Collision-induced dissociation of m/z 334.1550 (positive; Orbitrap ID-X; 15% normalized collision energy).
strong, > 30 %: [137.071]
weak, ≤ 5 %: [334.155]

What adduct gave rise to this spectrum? [M+H]+. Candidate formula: C20H19N3O2. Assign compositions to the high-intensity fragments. 137.071 C7H9N2O+.
